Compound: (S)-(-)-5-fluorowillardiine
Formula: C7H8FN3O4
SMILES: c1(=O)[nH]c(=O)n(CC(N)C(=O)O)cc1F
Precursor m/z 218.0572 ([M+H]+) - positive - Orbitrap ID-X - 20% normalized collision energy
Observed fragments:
69.045 | 5%; 88.039 | 4%; 172.052 | 100%; 201.031 | 53%; 218.058 | 14%
